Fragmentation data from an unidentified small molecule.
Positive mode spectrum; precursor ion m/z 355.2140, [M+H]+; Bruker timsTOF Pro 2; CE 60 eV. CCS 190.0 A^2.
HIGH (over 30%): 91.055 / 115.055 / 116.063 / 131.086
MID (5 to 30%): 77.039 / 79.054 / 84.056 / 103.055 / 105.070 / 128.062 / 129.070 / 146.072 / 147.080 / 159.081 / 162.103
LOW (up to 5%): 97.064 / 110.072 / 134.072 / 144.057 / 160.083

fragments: 131.086 C10H11+, 116.063 C9H8+, 91.055 C7H7+
formula: C20H26N4O2
groups: amide, alcohol, benzene ring
smiles: Cc1ccc(C2CC2)c(C(=O)NCC2CC(c3nncn3C)CC2O)c1
